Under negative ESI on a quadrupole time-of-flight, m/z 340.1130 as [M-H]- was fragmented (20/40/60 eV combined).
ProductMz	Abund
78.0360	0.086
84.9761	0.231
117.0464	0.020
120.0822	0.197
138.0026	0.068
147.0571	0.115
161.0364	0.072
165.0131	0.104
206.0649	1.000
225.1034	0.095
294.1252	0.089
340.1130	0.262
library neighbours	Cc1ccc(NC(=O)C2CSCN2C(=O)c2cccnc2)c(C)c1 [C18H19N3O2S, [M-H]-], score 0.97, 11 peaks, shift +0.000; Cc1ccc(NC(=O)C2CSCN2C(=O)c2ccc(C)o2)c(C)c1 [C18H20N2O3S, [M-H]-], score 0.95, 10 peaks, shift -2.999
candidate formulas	C12H18F3N3O5 (+1.2 ppm), C18H19N3O2S (+1.4 ppm), C16H18F3N3S (+8.6 ppm); 64 CHNOPSFCl formulas within 10 ppm
formula	C18H19N3O2S
precursor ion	C18H18N3O2S-
fragments	206.0649 C11H12NOS-, 120.0822 C8H10N-, 84.9761 C3HOS-
rdbe	11
smiles	Cc1cc(NC(=O)C2CSCN2C(=O)c2cccnc2)ccc1C
